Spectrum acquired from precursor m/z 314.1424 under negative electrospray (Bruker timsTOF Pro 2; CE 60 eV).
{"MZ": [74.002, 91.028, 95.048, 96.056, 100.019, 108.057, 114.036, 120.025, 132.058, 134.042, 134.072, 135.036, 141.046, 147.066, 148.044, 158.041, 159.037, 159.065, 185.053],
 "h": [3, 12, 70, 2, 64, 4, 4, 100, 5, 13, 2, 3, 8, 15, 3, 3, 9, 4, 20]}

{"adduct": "[M-H]-", "formula": "C16H18FN5O", "fragments": "185.053 C11H6FN2-, 147.066 C7H7N4-, 120.025 C7H3FN-, 100.019 C7H2N-, 95.048 C6H7O-", "rdbe": "10", "smiles": "COC1CC(c2nc(C)n[nH]2)N(Cc2ccc(C#N)c(F)c2)C1"}
